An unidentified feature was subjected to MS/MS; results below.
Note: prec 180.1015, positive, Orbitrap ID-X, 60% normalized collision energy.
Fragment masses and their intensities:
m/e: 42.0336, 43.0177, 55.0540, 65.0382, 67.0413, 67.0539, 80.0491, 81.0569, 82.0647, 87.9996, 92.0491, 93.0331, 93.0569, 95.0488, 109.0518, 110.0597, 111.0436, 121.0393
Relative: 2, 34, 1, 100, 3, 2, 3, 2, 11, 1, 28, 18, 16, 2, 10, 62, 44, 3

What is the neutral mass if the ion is [M+H]+? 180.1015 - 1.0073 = 179.0942 Da.
Filtering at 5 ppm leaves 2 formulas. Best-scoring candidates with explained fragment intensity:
C10H13NO2 -2.3 ppm, 99%
C5H14ClN5 +2.5 ppm, 10%
Discriminating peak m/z 110.0597: C10H13NO2 explains as C6H8NO+; C5H14ClN5 has no candidate.
Fragment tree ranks C10H13NO2 first (-2.3 ppm, RDBE 5).
My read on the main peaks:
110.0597 C6H8NO+, loss of C4H6O
93.0569 C6H7N+, loss of C4H7O2
93.0331 C6H5O+, loss of C4H9NO
92.0491 C6H6N+, loss of C4H8O2
82.0647 C5H8N+, loss of C5H6O2
65.0382 C5H5+, loss of C5H9NO2
43.0177 C2H3O+, loss of C8H11NO
Fragment-to-structure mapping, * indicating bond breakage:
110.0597 *Nc1ccc(O*)cc1
93.0569 *Nc1ccc(*)cc1
93.0331 *Oc1ccc(*)cc1
92.0491 *Nc1ccc(*)cc1
Answer: phenacetin; C10H13NO2; CCOc1ccc(NC(C)=O)cc1
